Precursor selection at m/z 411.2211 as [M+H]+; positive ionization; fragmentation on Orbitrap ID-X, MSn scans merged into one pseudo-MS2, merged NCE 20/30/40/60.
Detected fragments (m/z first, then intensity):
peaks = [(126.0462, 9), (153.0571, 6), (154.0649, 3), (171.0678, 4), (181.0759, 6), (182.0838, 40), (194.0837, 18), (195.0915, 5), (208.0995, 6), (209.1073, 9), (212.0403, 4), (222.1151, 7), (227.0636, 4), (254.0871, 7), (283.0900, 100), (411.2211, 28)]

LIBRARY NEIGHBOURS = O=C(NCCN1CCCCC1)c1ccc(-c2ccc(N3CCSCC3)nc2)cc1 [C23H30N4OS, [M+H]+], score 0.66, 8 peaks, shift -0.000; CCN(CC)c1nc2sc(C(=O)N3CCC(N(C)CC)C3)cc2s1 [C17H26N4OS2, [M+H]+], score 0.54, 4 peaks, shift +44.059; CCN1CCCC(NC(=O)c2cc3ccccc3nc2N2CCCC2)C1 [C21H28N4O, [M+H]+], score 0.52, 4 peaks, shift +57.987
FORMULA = C23H30N4OS
SMILES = CCCN1CCN(C(=O)c2ccc(-c3ccc(N4CCSCC4)nc3)cc2)CC1
NAME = 4-{5-[4-(4-PROPYLPIPERAZINE-1-CARBONYL)PHENYL]PYRIDIN-2-YL}THIOMORPHOLINE
